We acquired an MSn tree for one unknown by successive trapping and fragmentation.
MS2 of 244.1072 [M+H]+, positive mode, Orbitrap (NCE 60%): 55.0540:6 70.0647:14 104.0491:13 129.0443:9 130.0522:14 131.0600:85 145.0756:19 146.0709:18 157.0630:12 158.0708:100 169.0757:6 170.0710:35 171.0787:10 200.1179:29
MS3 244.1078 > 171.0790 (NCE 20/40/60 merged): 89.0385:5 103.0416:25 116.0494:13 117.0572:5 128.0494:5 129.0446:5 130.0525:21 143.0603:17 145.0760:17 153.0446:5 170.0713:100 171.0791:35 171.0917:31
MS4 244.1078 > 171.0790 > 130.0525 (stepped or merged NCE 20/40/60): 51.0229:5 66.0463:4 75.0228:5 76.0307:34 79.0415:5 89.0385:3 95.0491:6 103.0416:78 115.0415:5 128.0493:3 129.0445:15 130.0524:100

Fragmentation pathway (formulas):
C13H14N3O2+ -(C3H5O2)-> C10H9N3+ -(C2H3N)-> C8H6N2+
1. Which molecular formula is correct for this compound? C13H13N3O2
2. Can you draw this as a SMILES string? O=C(O)C1CCCN1c1ncnc2ccccc12
